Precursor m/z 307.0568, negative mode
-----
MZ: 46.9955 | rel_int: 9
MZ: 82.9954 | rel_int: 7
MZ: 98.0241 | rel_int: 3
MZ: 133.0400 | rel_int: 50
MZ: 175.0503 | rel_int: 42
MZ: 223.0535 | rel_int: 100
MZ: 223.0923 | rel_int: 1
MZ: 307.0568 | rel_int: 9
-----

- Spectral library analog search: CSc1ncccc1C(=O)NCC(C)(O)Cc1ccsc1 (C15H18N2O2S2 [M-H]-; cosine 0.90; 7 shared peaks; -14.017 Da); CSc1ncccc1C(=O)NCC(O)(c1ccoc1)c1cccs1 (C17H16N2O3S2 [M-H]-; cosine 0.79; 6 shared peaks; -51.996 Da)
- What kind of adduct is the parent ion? [M-H]-
- Neutral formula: C14H16N2O2S2
- Degrees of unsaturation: 8
- Key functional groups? amide, alcohol, thioether, pyridine, thiophene
- Which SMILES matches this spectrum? CSc1ncccc1C(=O)NCC(C)(O)c1cccs1
- Instrument: Orbitrap ID-X
- Collision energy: NCE 20%
